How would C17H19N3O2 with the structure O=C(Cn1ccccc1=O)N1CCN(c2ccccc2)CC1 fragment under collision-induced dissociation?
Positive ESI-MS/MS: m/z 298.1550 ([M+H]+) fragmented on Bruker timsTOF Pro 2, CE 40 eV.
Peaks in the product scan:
strong (>30%): 108.0448 [C6H6NO+] 136.0400 [C7H6NO2+] 80.0499 [C5H6N+]
medium (5-30%): 163.1235 [C10H15N2+] 78.0340 [C5H4N+] 120.0812 [C8H10N+]
